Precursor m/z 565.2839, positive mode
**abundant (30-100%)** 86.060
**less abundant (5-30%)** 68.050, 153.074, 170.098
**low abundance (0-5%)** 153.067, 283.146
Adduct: [2M+H]+
Neutral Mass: 282.1380
Formula: C14H19FN2O3
Fragments: 170.098 C9H13FNO+, 86.060 C4H8NO+, 68.050 C4H6N+
Smiles: COc1ccc(CCNC(=O)C2CC(O)CN2)cc1F
Instrument: Bruker timsTOF Pro 2
Collision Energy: 60 eV
Ccs: 217.3
